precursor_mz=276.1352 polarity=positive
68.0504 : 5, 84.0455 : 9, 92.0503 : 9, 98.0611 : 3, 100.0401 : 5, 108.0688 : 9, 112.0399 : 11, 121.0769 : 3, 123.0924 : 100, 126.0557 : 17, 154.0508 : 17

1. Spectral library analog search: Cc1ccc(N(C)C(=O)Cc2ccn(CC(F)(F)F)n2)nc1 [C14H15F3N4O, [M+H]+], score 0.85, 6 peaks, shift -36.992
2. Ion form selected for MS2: [M+H]+
3. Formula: C14H17N3O3
4. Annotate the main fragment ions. 154.0508 C7H8NO3+; 126.0557 C6H8NO2+; 123.0924 C7H11N2+; 112.0399 C5H6NO2+; 92.0503 C6H6N+
5. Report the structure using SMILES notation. Cc1cccnc1N(C)C(=O)CCN1C(=O)CCC1=O
6. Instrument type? Bruker timsTOF Pro 2
7. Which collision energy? 40 eV
8. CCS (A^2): 157.8
